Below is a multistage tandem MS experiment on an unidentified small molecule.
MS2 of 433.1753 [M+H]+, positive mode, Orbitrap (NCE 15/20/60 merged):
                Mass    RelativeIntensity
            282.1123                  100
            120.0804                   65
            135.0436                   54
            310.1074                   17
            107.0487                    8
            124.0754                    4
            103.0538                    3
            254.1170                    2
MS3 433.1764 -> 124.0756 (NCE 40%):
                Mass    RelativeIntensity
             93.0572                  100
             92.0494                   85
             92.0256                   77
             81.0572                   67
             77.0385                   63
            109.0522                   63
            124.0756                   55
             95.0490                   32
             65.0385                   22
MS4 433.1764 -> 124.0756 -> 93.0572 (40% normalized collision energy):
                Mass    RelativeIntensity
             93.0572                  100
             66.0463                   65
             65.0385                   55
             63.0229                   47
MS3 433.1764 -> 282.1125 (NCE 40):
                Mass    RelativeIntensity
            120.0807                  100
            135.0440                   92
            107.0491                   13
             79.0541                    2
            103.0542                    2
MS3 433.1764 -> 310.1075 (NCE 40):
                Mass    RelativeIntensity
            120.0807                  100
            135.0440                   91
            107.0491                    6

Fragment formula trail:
C25H25N2O5+ -(C18H15NO4)-> C7H10NO+ -(CH3O)-> C6H7N+
C25H25N2O5+ -(C8H9NO2)-> C17H16NO3+
C25H25N2O5+ -(C7H9NO)-> C18H16NO4+
FORMULA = C25H24N2O5
SMILES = COc1cccc(NC(=O)C(Cc2ccccc2)NC(=O)C2COc3ccccc3O2)c1
NAME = EiM08-08788
